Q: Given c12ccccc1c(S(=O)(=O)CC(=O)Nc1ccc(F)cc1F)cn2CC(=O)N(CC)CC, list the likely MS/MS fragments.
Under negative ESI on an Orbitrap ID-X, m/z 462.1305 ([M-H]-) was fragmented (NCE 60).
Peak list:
257.0746, 2%
255.0588, 2%
232.0063, 5% "C11H6NO3S-"
208.0427, 8%
194.0272, 16%
192.0115, 94%
179.0038, 2%
172.0395, 3%
168.0446, 6%
144.0447, 38%
142.0654, 74%
128.0498, 27%
78.9853, 100% "CH3O2S-"
63.9618, 27% "O2S-"
